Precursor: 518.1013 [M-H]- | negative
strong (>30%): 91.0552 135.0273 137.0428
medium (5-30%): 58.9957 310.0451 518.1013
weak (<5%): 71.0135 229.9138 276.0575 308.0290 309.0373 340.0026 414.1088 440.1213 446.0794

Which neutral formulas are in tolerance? C16H27FN3O11PS (-0.4 ppm), C16H28Cl2F4N3O5P (+1.2 ppm), C29H26ClNO2S2 (-1.5 ppm), C22H22F4NO7P (+3.0 ppm); 256 CHNOPSFCl formulas within 5 ppm
What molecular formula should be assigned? C29H26ClNO2S2
What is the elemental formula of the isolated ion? C29H25ClNO2S2-
What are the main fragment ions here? 446.0794 C26H21ClNS2-; 310.0451 C18H13ClNS-; 137.0428 C8H9S-; 135.0273 C8H7S-; 91.0552 C7H7-; 58.9957 C2H3S-
Canonical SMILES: O=C(O)CCSC(SCCc1ccccc1)c1ccc(C=Cc2ccnc3cc(Cl)ccc23)cc1
Instrument: Orbitrap ID-X, MSn scans merged into one pseudo-MS2
CE: stepped or merged NCE 15/20/40/60
